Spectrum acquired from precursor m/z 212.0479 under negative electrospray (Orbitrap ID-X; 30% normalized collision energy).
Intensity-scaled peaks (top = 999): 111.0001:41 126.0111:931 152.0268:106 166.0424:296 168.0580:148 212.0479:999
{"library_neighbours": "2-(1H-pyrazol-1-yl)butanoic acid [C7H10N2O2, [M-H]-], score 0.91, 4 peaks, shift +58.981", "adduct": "[M-H]-", "formula": "C10H12ClNO2", "precursor_ion": "C10H11ClNO2-", "smiles": "c1(NC(C)(C)C(=O)O)ccc(Cl)cc1"}
